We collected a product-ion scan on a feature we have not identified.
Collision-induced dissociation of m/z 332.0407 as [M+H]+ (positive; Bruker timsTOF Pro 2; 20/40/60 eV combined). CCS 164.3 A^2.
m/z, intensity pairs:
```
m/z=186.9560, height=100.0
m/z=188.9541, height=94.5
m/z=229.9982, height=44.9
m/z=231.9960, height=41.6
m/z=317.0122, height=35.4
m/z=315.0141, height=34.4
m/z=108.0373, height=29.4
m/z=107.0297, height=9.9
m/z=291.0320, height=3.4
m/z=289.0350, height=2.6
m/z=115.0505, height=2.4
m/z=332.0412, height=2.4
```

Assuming [M+H]+, what neutral mass results? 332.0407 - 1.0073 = 331.0334 Da.
The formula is C12H15BrFN3O2 (+0.8 ppm, RDBE 6).
Interpretation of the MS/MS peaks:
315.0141 C12H13BrFN2O2+, loss of ammonia (H3N)
229.9982 C9H10BrFN+, loss of C3H6N2O2
186.9560 C7H5BrF+, loss of C5H11N3O2
108.0373 C7H5F+, loss of C5H11BrN3O2
107.0297 C7H4F+, loss of C5H12BrN3O2
Annotated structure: (3-{[(5-bromo-2-fluorophenyl)methyl](methyl)amino}propanoyl)urea (C12H15BrFN3O2), CN(CCC(=O)NC(N)=O)Cc1cc(Br)ccc1F
